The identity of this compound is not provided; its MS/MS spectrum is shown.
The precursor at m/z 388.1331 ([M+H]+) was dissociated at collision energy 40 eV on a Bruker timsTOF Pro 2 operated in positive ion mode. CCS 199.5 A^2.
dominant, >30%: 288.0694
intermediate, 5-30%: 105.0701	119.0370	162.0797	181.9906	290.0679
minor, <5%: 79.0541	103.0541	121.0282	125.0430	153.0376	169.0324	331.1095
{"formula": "C19H21N3O4S", "smiles": "Cc1ccc(C)cc1S(=O)(=O)Nc1ccc(C(=O)N2CCNC(=O)C2)cc1"}
